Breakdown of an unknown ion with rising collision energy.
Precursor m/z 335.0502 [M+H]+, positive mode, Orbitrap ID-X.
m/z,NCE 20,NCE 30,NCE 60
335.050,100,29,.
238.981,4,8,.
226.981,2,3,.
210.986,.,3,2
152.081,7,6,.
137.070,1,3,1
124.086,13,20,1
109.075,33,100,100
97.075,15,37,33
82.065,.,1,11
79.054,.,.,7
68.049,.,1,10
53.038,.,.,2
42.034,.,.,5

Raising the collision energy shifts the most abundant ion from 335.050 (C14H16BrN4O+) to 109.075 (C6H9N2+).
Main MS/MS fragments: 124.086 C6H10N3+; 109.075 C6H9N2+; 97.075 C5H9N2+. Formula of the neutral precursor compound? C14H15BrN4O. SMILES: Cc1cc(C)n(CC(=O)NN=Cc2cccc(Br)c2)n1.
